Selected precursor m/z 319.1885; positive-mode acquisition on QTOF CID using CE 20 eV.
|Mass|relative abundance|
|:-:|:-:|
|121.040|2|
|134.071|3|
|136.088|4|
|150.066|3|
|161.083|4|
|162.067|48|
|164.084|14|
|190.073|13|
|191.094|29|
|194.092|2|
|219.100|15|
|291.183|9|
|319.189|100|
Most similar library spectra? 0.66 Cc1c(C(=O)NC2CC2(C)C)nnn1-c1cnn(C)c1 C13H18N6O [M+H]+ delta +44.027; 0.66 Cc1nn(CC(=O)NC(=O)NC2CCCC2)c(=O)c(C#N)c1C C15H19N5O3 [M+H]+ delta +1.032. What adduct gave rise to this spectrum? [M+H]+. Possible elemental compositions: C15H22N6O2 (+2.5 ppm), C13H27N4O3P (-2.7 ppm), C14H26N2O6 (+6.7 ppm); 25 CHNOPSFCl formulas within 10 ppm. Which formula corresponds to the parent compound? C15H22N6O2. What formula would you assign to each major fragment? 219.100 C9H11N6O+, 191.094 C9H11N4O+, 190.073 C8H8N5O+, 164.084 C8H10N3O+, 162.067 C8H8N3O+. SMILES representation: COCCC1(C)CN(C(=O)c2nnn(-c3ccn(C)n3)c2C)C1.
